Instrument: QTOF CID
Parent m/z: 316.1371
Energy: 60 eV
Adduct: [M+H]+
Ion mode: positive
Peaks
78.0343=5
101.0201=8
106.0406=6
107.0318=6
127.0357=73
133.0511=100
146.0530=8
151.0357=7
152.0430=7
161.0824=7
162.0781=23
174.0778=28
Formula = C16H15F2N5
Fragments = 174.0778 C8H8N5+, 133.0511 C6H5N4+, 127.0357 C7H5F2+
Smiles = N1(c2ncnc3c2cnn3C)CC(Cc2ccc(F)c(F)c2)C1
